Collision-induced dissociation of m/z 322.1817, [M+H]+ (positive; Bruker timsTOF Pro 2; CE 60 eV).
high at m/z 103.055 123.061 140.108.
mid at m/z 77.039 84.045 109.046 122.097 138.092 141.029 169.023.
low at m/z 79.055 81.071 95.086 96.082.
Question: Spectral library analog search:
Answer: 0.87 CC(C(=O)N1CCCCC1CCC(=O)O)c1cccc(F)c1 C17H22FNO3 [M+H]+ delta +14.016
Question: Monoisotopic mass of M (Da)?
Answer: 321.1740
Question: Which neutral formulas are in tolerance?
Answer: C18H24FNO3 (+1.3 ppm), C15H29Cl2N3 (+1.8 ppm), C16H26F3NS (+1.9 ppm), C13H24F5NO2 (+5.3 ppm); 22 CHNOPSFCl formulas within 10 ppm
Question: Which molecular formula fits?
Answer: C18H24FNO3
Question: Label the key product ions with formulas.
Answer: 140.108 C8H14NO+, 123.061 C8H8F+, 109.046 C7H6F+, 84.045 C4H6NO+, 77.039 C6H5+
Question: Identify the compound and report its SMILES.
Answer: C(CC(=O)O)C1CCCCN1C(=O)CC(C)c1cccc(F)c1
